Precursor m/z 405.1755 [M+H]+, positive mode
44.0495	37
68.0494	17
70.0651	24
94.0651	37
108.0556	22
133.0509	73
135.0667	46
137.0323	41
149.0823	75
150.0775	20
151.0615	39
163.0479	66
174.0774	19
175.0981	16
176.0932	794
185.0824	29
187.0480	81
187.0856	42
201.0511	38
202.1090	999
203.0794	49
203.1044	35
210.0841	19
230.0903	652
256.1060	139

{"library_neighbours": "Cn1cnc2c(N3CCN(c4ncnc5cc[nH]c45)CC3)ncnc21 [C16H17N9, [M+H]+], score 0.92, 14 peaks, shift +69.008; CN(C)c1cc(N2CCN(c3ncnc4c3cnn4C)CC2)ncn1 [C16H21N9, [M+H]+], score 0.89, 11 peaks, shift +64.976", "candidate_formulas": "C16H30F2O7S (+0.5 ppm), C18H19F3N8 (-0.6 ppm), C17H29ClF4N2S (+1.5 ppm), C16H34Cl2N2O3S (+3.7 ppm); 62 CHNOPSFCl formulas within 5 ppm", "formula": "C18H19F3N8", "fragments": "256.1060 C12H13F3N3+; 230.0903 C10H11F3N3+; 202.1090 C10H12N5+; 187.0480 C8H6F3N2+; 176.0932 C8H10N5+", "groups": "piperazine, imidazole, pyrimidine, trifluoromethyl", "smiles": "Cn1cnc2c(N3CCN(c4cc(C(F)(F)F)nc(C5CC5)n4)CC3)ncnc21", "instrument": "Orbitrap ID-X", "collision_energy": "NCE 60%"}
